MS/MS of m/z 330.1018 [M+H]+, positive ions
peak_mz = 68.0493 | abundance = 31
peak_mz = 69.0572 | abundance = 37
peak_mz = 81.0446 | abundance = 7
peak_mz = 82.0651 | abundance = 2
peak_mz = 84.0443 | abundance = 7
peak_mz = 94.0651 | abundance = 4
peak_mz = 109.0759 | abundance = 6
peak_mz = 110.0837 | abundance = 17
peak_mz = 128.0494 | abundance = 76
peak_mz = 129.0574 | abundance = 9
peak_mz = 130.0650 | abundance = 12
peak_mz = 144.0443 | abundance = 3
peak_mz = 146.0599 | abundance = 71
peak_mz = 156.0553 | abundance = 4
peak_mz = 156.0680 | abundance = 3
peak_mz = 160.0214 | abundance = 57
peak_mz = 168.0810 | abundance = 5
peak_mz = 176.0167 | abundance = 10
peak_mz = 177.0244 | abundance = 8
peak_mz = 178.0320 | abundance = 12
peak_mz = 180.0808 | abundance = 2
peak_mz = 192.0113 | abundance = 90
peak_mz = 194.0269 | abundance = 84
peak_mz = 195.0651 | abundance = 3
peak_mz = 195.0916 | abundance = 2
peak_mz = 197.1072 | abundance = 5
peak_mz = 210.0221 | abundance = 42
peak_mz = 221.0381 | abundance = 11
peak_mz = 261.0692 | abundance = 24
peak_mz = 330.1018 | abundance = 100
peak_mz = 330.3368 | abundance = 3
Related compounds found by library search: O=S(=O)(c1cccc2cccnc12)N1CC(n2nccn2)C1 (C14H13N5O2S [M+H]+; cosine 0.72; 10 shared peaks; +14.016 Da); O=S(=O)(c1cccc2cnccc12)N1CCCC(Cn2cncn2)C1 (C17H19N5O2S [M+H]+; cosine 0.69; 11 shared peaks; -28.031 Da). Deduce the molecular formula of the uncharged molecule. C15H15N5O2S. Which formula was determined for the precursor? C15H16N5O2S+. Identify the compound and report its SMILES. O=S(=O)(c1cccc2cccnc12)N1CCC(n2ccnn2)C1. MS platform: Orbitrap ID-X. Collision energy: 30% (normalized).
